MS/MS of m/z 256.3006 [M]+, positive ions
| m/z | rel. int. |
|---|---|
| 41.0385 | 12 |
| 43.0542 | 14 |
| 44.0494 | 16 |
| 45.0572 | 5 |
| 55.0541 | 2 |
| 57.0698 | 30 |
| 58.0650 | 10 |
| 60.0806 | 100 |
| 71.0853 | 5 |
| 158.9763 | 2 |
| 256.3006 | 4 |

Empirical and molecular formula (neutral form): C17H38N+
Assign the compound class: Organic nitrogen compounds > Organonitrogen compounds > Quaternary ammonium salts
Present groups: quaternary ammonium, long alkyl chain
Translate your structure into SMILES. CCCCCCCCCCCCCC[N+](C)(C)C
Proposed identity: Trimethyltetradecylammonium
Instrument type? Orbitrap ID-X
CE: NCE 60%
